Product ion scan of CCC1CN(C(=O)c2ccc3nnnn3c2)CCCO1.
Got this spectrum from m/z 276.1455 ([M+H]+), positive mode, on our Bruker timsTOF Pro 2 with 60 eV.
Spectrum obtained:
135.0921[0.24] 132.0689[0.28] 119.0618[0.16] 119.0248[1.00] 107.0617[0.59] 103.0302[0.13] 93.0455[0.23] 91.0303[0.77] 84.0463[0.15] 80.0509[0.58] 78.0347[0.53] 70.0667[0.16]
